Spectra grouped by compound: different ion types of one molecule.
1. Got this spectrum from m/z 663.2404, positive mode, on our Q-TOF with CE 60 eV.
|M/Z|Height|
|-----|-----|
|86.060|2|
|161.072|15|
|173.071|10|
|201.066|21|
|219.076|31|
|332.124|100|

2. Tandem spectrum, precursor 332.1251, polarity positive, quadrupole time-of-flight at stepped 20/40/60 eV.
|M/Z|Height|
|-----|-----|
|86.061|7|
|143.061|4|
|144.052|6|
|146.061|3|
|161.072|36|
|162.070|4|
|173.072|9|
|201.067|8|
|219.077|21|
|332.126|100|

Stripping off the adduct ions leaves 331.1166 from 663.2404 as [2M+H]+, 331.1178 from 332.1251 as [M+H]+.
1. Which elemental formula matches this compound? C16H17N3O5
2. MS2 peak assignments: from the [M+H]+ precursor, 201.067 C11H9N2O2+, 173.072 C10H9N2O+, 161.072 C9H9N2O+, 143.061 C9H7N2+, 86.061 C4H8NO+
3. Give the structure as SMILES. O=C(O)C1COCCN1C(=O)Cn1cnc2c(C)cccc2c1=O
